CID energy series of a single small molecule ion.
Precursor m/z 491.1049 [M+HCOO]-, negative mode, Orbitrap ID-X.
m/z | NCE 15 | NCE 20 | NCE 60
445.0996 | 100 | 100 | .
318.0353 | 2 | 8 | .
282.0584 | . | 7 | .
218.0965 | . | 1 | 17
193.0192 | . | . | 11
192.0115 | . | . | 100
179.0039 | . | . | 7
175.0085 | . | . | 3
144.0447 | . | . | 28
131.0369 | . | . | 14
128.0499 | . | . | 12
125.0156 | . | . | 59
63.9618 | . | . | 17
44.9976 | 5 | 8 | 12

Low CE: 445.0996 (C22H22ClN2O4S-) most intense. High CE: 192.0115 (C9H6NO2S-) most intense.
Peak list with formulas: 445.0996 C22H22ClN2O4S-, 192.0115 C9H6NO2S-, 128.0499 C9H6N-, 63.9618 O2S-
Which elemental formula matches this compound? C22H23ClN2O4S
Structure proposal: O=C(Cn1cc(S(=O)(=O)Cc2ccccc2Cl)c2ccccc21)NCC1CCCO1
